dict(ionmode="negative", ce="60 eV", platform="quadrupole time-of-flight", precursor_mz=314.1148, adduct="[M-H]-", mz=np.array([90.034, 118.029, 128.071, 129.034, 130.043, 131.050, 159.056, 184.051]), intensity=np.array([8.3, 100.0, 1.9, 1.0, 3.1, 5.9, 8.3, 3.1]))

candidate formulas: C8H19ClFN7O3 (-0.4 ppm), C16H17N3O4 (+0.5 ppm), C10H26N3O2PS2 (+5.3 ppm), C14H14FN7O (-7.3 ppm), C11H23F2N3OS2 (-9.5 ppm); 44 CHNOPSFCl formulas within 10 ppm
formula: C16H17N3O4
smiles: c1cccc(-c2cc(C(=O)NC3CCC(C(=O)O)C3)n[nH]2)c1O
